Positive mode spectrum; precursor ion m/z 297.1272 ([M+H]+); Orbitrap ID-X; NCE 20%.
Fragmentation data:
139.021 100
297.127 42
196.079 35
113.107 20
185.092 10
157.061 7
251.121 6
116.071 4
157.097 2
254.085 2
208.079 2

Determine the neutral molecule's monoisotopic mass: 296.1195
Formula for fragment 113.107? C6H13N2+
Anyone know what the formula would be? C14H20N2O3S
Structure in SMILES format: CCc1ccc(C(=O)N2CCCN(CC(=O)O)CC2)s1
